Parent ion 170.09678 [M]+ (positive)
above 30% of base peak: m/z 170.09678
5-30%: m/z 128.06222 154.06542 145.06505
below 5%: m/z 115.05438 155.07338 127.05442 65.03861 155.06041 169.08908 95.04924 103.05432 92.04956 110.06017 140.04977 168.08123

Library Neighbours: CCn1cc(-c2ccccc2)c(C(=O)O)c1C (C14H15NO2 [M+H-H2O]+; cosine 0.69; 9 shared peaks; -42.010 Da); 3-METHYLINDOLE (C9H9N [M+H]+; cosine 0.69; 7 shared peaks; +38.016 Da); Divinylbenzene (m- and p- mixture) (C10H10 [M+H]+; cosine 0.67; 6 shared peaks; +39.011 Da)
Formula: C12H12N+
Precursor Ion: C12H12N+
Groups: benzene ring, pyridine
Smiles: C[n+]1ccc(-c2ccccc2)cc1
Name: Cyperquat
Instrument: Orbitrap ID-X
Collision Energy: stepped or merged NCE 20/60/75
